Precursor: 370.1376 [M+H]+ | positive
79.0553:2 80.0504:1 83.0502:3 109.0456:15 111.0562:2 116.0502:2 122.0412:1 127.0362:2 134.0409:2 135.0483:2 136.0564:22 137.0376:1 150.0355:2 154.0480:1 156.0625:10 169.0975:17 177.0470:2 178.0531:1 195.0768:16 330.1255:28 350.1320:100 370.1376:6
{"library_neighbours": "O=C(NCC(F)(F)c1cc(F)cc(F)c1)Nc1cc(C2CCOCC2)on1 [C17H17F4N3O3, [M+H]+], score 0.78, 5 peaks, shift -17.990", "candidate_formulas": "C17H18F3N3O3 (+0.8 ppm), C21H21FNO2P (+2.5 ppm), C10H23F4N5OS2 (+6.3 ppm), C16H24N3O3PS (+7.4 ppm), C16H26Cl2FNO3 (+8.0 ppm); 92 CHNOPSFCl formulas within 10 ppm", "formula": "C17H18F3N3O3", "smiles": "O=C(NCC(F)(F)c1cccc(F)c1)Nc1cc(C2CCOCC2)on1", "name": "1-[2,2-difluoro-2-(3-fluorophenyl)ethyl]-3-[5-(oxan-4-yl)-1,2-oxazol-3-yl]urea", "instrument": "Bruker timsTOF Pro 2", "collision_energy": "stepped 20/40/60 eV", "ccs": "191.7"}
